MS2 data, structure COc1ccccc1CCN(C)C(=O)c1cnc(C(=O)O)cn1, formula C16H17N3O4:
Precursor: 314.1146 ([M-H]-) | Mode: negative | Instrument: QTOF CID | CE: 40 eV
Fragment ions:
66.034/5
79.030/83
93.046/53
106.017/8
106.042/56
107.050/18
109.041/3
119.050/100
120.020/11
121.066/4
123.057/33
134.035/3
135.044/11
136.052/53
146.061/13
148.052/5
148.077/3
150.067/14
150.093/24
197.073/4
Collision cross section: 171.9
